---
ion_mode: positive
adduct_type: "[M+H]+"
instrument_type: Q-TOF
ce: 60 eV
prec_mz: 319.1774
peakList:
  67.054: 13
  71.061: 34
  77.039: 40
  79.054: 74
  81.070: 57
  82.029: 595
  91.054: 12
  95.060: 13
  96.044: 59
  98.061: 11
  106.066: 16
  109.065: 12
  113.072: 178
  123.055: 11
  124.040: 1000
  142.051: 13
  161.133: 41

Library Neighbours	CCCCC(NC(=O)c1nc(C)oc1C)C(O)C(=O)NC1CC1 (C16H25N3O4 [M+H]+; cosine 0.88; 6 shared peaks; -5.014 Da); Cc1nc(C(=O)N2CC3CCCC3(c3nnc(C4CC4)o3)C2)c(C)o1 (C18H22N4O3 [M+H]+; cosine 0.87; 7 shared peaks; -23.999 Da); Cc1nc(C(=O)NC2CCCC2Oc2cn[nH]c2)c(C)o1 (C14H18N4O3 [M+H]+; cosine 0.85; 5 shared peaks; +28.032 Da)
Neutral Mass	318.1692
Formula	C16H22N4O3
Groups	amide
Smiles	CCc1nnc(CC2CCC(NC(=O)c3nc(C)oc3C)C2)o1
